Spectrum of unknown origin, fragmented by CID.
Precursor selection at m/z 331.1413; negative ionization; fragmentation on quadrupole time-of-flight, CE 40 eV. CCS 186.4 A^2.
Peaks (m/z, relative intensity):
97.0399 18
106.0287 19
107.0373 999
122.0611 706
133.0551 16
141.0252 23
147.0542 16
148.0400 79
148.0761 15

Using [M-H]-, the arithmetic 331.1413 + 1.0073 gives 332.1486 Da for M.
The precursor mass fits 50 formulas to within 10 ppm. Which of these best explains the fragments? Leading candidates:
C16H20N4O4 +0.4 ppm, 99%
C13H21FN4O5 -3.1 ppm, 100%
C16H20F4N2O -7.8 ppm, 100%
Equal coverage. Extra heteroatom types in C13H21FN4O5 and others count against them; C16H20N4O4 stands (+0.4 ppm, RDBE 9).
Can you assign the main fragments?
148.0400 C8H6NO2-, loss of C8H13N3O2
122.0611 C7H8NO-, loss of C9H11N3O3
Portions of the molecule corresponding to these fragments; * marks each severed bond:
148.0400 *C(=O)Cc1ccnc(OC)c1
122.0611 *Cc1ccnc(OC)c1
What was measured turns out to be COc1cc(CC(=O)NC2COCC2Oc2cnn(C)c2)ccn1, i.e. C16H20N4O4.
